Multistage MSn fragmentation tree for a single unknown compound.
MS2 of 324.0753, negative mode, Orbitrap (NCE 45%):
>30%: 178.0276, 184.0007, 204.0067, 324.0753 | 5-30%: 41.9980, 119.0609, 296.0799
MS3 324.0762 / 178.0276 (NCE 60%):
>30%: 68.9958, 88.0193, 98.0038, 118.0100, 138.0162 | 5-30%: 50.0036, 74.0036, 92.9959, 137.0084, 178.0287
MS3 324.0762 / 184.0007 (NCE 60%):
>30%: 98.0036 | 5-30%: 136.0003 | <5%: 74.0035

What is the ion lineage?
C15H10F4N3O-, minus C8H6N2O gives C7H4F4N-
C15H10F4N3O-, minus C7H9FN2 gives C8HF3NO-
Adduct	[M-H]-
Formula	C15H11F4N3O
Smiles	O=C(Nc1ccc(F)c(C(F)(F)F)c1)c1cc(C2CC2)ncn1
